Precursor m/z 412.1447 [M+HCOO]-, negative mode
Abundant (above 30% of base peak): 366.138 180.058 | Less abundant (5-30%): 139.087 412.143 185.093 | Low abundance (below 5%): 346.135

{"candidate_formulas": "C18H23ClFN3O2 (+0.6 ppm), C17H26N3O2PS (-5.0 ppm), C16H25N5OS2 (-9.7 ppm); 75 CHNOPSFCl formulas within 10 ppm", "formula": "C18H23ClFN3O2", "neutral_losses": "CH2O2 (formic acid from the adduct) to 366.138", "smiles": "CC(C)(CNC(=O)N1CC(NC(=O)C2CC2)C1)c1cccc(Cl)c1F", "instrument": "Bruker timsTOF Pro 2", "collision_energy": "20 eV", "ccs": "199.7"}
